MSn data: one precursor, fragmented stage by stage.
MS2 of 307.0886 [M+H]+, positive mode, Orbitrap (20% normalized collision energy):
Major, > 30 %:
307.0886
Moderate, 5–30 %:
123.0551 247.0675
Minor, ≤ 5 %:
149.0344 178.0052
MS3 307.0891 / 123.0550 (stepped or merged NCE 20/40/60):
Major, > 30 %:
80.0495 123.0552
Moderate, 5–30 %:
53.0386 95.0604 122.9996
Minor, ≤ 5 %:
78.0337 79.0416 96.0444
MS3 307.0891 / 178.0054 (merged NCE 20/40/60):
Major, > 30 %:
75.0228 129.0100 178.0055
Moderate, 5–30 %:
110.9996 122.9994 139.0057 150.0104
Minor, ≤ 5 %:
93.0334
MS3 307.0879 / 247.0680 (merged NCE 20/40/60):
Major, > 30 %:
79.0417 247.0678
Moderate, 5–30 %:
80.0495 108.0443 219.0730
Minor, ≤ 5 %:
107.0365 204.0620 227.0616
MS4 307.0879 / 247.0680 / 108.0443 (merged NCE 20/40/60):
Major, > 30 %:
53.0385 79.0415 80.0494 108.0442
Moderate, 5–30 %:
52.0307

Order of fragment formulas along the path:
C15H13F2N2O3+, minus C9H6F2O2 gives C6H7N2O+
C15H13F2N2O3+, minus C2H4O2 gives C13H9F2N2O+, minus C7H3F2N gives C6H6NO+
Predicted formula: C15H12F2N2O3
Canonical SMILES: O=C(O)CC(NC(=O)c1ccncc1)c1ccc(F)cc1F
